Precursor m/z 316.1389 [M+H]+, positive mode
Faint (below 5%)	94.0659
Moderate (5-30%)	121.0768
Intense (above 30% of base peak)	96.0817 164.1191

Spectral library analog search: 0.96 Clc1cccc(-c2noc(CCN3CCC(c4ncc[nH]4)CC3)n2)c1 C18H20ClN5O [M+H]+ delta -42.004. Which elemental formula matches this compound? C13H16F3N5O. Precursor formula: C13H17F3N5O+. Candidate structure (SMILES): FC(F)(F)Cc1noc(CN2CCC(c3ncc[nH]3)CC2)n1. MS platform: Bruker timsTOF Pro 2. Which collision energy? 40 eV. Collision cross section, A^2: 164.7.
